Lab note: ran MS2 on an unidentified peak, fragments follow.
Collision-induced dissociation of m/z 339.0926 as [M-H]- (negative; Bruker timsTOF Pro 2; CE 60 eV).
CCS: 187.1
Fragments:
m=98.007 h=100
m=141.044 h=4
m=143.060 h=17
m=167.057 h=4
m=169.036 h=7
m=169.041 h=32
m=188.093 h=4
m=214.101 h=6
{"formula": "C17H16N4O2S", "smiles": "c1nc(C)sc1C(=O)Nc1cc(C(=O)NCC)c2ccccc2n1"}
